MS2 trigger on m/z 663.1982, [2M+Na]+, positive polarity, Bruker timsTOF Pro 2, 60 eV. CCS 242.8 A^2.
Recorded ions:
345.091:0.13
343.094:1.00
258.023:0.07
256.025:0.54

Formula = C15H17ClN4O2
Precursor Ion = C30H34Cl2N8NaO4+
